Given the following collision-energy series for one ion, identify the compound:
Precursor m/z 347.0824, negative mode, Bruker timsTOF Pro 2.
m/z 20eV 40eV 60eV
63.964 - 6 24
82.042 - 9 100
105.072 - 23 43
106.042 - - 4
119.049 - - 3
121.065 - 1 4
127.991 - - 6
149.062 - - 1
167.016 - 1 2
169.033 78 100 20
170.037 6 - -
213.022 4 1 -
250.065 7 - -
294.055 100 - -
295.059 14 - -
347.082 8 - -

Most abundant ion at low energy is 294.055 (C12H12N3O4S-); at high energy it is 82.042 (C3H4N3-).
Q: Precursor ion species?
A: [M-H]-
Q: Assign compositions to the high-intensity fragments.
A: 294.055 C12H12N3O4S-, 169.033 C8H9O2S-, 105.072 C8H9-, 82.042 C3H4N3-, 63.964 O2S-
Q: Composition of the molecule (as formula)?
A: C15H16N4O4S
Q: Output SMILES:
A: CCc1ccc(S(=O)(=O)Nc2ccn(CCC#N)n2)cc1C(=O)O
